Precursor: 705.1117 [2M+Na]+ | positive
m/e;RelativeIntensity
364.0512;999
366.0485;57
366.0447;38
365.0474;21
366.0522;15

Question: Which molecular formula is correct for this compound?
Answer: C12H15N5O3S2
Question: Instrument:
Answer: Bruker timsTOF Pro 2
Question: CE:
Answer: 20/40/60 eV combined
Question: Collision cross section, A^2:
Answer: 243.0
